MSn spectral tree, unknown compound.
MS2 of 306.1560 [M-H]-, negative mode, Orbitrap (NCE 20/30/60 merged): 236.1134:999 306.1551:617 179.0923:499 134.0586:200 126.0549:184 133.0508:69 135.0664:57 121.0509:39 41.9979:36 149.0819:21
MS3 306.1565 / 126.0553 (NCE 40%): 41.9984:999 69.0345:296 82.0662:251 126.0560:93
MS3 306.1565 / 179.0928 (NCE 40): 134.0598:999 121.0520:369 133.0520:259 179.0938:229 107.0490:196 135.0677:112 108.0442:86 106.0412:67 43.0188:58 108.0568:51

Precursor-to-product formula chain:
C14H20N5O3-, minus C8H12N4O gives C6H8NO2-
C14H20N5O3-, minus C6H9NO2 gives C8H11N4O-
Formula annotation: C14H21N5O3. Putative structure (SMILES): CCCC(=O)NCC(=O)Nc1cnc(N2CCOCC2)nc1.
